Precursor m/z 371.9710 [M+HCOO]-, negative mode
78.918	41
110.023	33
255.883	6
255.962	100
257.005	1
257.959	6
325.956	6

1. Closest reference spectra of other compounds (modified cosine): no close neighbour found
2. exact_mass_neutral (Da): 326.9718
3. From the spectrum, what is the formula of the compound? C10H9BrF3NO3
4. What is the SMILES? O=C(c1ccc(Br)o1)N1CCC(O)(C(F)(F)F)C1
5. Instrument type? Bruker timsTOF Pro 2
6. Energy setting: stepped 20/40/60 eV
7. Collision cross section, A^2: 176.9
